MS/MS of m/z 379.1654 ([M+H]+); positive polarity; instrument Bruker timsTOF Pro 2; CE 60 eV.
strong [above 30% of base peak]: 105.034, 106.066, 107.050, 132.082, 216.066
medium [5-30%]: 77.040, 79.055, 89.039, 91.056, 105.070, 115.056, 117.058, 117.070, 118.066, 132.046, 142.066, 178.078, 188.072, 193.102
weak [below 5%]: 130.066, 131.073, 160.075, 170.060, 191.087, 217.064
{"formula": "C22H22N2O4", "rdbe": "13", "smiles": "O=C(c1ccc(CN2C(=O)CCC2=O)cc1)N1CCOC(c2ccccc2)C1"}
